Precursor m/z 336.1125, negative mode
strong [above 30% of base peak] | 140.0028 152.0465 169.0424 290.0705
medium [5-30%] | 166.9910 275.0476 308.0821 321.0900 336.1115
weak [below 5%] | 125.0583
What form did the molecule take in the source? [M-H]-. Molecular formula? C16H20ClN3O3. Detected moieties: amide, methoxy, benzene ring, pyrazole, aryl chloride. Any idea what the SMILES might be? c1(NC(=O)Cc2cccc(Cl)c2OCC)c(C)nn(C)c1OC. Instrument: Bruker timsTOF Pro 2. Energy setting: 20 eV. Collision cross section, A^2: 178.8.
